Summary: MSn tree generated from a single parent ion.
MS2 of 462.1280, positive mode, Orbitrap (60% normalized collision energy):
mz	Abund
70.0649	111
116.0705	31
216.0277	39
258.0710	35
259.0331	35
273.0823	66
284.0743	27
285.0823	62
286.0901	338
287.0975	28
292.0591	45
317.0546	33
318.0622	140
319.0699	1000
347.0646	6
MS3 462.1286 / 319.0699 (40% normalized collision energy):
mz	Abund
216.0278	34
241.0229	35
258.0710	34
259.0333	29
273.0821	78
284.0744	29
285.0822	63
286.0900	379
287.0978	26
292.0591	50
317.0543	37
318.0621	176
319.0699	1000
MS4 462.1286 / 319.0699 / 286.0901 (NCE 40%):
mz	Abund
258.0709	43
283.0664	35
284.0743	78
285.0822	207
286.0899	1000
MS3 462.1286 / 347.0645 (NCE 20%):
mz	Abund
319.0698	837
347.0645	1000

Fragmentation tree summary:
C25H21FN3O3S+, minus C6H9NO3 gives C19H12FN2S+, minus HS gives C19H11FN2+
C25H21FN3O3S+, minus C5H9NO2 gives C20H12FN2OS+
{"adduct": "[M+H]+", "formula": "C25H20FN3O3S", "smiles": "N#Cc1c(-c2ccc(F)cc2)cc(-c2ccccc2)nc1SCC(=O)N1CCCC1C(=O)O"}
